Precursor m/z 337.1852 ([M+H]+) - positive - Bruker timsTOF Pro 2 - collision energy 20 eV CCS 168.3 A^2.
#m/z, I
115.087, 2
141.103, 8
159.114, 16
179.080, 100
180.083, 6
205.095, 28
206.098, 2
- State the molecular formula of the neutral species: C14H23F3N4O2
- Please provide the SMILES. Cc1nn(CC(F)(F)F)c(C)c1C(C)NC(=O)NCC(C)(C)O
